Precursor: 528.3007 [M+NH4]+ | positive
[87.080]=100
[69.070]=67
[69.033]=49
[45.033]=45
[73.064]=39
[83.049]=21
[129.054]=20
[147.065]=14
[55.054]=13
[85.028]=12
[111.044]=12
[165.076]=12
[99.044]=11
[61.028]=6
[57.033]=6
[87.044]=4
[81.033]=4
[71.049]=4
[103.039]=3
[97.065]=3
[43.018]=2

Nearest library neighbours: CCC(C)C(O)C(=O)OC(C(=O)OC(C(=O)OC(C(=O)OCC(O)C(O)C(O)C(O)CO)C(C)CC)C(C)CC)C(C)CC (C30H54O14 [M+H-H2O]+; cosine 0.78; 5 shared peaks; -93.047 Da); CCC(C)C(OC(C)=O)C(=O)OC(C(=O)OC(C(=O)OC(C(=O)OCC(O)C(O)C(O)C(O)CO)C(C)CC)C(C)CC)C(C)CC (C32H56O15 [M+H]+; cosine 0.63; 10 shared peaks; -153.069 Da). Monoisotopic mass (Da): 510.2676. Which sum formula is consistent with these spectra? C23H42O12. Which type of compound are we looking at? Organic acids and derivatives > Peptidomimetics > Depsipeptides. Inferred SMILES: C(=O)(OC(C(=O)OCC(O)C(O)C(O)C(O)CO)C(C)CC)C(OC(=O)C(O)C(C)CC)C(C)C. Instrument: Orbitrap ID-X. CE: NCE 60%.
